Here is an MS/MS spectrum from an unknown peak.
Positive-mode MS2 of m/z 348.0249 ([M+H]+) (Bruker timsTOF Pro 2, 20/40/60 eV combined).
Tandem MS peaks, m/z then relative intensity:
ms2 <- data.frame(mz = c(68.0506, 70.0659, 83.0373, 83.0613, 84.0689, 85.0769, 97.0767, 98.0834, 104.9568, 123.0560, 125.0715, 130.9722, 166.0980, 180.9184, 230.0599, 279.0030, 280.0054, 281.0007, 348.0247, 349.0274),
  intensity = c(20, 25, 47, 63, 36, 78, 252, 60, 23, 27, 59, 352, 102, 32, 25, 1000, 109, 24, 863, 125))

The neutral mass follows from [M+H]+ as 348.0249 - 1.0073 = 347.0176 Da.
There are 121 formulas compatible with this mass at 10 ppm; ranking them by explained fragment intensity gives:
C9H15ClFN3O4S2 -0.1 ppm, 95%
C8H15FN3O5PS2 +0.4 ppm, 95%
C12H14ClN3O3S2 +3.2 ppm, 95%
Tied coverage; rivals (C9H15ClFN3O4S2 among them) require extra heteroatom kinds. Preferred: C12H14ClN3O3S2, +3.2 ppm, RDBE 7.
Can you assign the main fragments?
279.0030 C9H12ClN2O2S2+, loss of C3H3NO
180.9184 C4H2ClO2S2+, loss of C8H13N3O
166.0980 C8H12N3O+, loss of C4H3ClO2S2
125.0715 C6H9N2O+, loss of C6H6ClNO2S2
97.0767 C5H9N2+, loss of C7H6ClNO3S2
85.0769 C4H9N2+, loss of C8H6ClNO3S2
84.0689 C4H8N2+, loss of C8H7ClNO3S2
83.0613 C4H7N2+, loss of C8H8ClNO3S2
83.0373 C4H5NO+, loss of C8H10ClN2O2S2
Putative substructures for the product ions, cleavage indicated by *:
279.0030 *CN1CCN(S(=O)(=O)c2ccc(Cl)s2)CC1
180.9184 *S(=O)(=O)c1ccc(Cl)s1
166.0980 *N1CCN(Cc2ccon2)CC1
97.0767 *CN1CCN(*)CC1
Output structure O=S(=O)(c1ccc(Cl)s1)N1CCN(Cc2ccon2)CC1, formula C12H14ClN3O3S2.
